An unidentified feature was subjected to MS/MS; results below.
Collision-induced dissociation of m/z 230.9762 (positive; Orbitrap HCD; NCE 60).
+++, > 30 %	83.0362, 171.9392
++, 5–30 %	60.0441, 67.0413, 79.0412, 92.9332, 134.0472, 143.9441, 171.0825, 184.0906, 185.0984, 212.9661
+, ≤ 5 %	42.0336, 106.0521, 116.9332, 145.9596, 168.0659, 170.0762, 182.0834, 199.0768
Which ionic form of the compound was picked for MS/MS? [M+H]+
Fragment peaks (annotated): 171.9392 C5H3BrNO+, 143.9441 C4H3BrN+, 134.0472 C7H6N2O+, 67.0413 C4H5N+, 60.0441 C2H6NO+
Write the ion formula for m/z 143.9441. C4H3BrN+
Seeing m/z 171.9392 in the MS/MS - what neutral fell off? C2H5NO
What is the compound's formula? C7H7BrN2O2
Substructure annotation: lactam, alcohol, aryl bromide
Best-matching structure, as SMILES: O=C1NCC(O)n2cc(Br)cc21
Molecule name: Mukanadin C
